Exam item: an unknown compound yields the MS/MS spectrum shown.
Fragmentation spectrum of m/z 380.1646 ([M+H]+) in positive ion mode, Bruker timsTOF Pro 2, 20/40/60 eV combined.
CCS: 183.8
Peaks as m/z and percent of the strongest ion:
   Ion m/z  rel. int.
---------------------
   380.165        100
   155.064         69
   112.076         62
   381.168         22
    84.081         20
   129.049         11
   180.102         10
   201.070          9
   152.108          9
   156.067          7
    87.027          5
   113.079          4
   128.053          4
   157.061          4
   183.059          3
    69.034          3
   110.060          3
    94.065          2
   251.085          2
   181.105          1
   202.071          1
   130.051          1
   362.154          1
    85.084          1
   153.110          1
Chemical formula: C18H25N3O4S. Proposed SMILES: Cc1nc(NC(=O)C(C)OC(=O)C2CCN(C(=O)C3CC3)CC2)sc1C.
